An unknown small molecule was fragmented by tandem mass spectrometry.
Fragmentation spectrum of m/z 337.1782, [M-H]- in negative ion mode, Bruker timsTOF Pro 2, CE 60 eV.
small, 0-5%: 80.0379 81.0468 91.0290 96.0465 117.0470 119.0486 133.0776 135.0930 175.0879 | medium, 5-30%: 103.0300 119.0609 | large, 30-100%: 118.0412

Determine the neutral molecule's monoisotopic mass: 338.1855. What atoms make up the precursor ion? C18H21N6O-. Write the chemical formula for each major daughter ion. 119.0609 C7H7N2-; 118.0412 C6H4N3-; 103.0300 C6H3N2-. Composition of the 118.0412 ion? C6H4N3-. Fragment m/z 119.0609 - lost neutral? C11H14N4O. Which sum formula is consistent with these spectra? C18H22N6O. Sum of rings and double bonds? 11. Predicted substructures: lactam, aniline nitrogen, nitrile, pyridine, imidazole. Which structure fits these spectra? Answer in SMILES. CCN1C(=O)CCC(CNc2cccnc2C#N)C1c1nccn1C. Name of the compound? 3-({[(2S,3R)-1-ethyl-2-(1-methyl-1H-imidazol-2-yl)-6-oxopiperidin-3-yl]methyl}amino)pyridine-2-carbonitrile.
